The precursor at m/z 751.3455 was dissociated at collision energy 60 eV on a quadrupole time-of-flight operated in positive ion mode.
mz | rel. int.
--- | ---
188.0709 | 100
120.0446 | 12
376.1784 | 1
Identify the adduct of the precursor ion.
[2M+H]+
Best-fit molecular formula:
C21H21N5O2
Fragment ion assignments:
188.0709 C11H10NO2+, 120.0446 C7H6NO+
Top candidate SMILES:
CCc1n[nH]c(-c2ccccc2NC(=O)c2ccc(NC(=O)C3CC3)cc2)n1
